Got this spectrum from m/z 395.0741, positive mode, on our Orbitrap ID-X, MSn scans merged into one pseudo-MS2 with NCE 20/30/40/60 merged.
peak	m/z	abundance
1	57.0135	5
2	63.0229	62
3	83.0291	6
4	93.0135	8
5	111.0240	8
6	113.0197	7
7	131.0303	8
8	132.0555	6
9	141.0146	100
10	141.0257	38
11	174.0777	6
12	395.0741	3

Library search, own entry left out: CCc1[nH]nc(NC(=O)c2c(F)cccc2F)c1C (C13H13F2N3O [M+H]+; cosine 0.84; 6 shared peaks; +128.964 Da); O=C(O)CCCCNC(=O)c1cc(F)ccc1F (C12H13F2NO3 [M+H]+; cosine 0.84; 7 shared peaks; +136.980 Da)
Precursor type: [M+H]+
Elemental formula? C15H12F2N6O3S
Parent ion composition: C15H13F2N6O3S+
Present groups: aniline nitrogen, sulfonamide, benzene ring, aryl fluoride
Structure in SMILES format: Nc1nc(Nc2ccc(S(N)(=O)=O)cc2)nn1C(=O)c1c(F)cccc1F
